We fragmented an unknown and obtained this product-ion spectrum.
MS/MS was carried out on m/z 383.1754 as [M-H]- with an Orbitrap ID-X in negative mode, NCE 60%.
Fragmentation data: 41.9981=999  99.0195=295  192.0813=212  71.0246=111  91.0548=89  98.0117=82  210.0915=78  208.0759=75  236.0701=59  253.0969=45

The [M-H]- assignment implies a neutral mass of 383.1754 + 1.0073 = 384.1827 Da.
How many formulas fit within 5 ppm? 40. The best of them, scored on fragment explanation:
C11H29N8O3PS +1.5 ppm, 95%
C10H25FN10O3S +2.8 ppm, 91%
C25H24N2O2 -2.9 ppm, 100%
C16H26FN6O2P -3.2 ppm, 98%
C12H23F3N8O3 -4.8 ppm, 100%
Equal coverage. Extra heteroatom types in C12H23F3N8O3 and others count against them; C25H24N2O2 stands (-2.9 ppm, RDBE 15).
Given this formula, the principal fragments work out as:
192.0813 C14H10N-, loss of C11H13NO2
99.0195 C3H3N2O2-, loss of C22H20
91.0548 C7H7-, loss of C18H16N2O2
71.0246 C2H3N2O-, loss of C23H20O
41.9981 CNO-, loss of C24H23NO; cyanate
So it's O=C(CNC(=O)c1ccc(-c2ccccc2)cc1)NC1CCCc2ccccc21, which fits C25H24N2O2.
